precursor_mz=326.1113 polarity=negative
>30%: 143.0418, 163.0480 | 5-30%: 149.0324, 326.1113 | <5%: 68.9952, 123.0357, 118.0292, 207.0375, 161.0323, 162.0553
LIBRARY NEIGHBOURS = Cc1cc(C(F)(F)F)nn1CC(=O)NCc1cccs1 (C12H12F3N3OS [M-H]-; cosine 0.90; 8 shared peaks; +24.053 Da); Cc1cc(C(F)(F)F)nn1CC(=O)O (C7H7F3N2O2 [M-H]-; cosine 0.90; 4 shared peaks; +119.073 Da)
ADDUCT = [M-H]-
NEUTRAL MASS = 327.1195
CANDIDATE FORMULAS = C13H13N9O2 (-2.0 ppm), C12H17N5O6 (+2.1 ppm), C15H16F3N3O2 (-2.7 ppm), C14H22N3O2PS (+4.7 ppm), C13H15F6N3 (+4.8 ppm); 27 CHNOPSFCl formulas within 5 ppm
FORMULA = C15H16F3N3O2
RDBE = 8
GROUPS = amide; methoxy; benzene ring; pyrazole; trifluoromethyl
SMILES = COc1ccc(CNC(=O)Cn2nc(C(F)(F)F)cc2C)cc1
NAME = N-(4-methoxybenzyl)-2-[5-methyl-3-(trifluoromethyl)-1H-pyrazol-1-yl]acetamide
INSTRUMENT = Orbitrap ID-X
COLLISION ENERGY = NCE 30
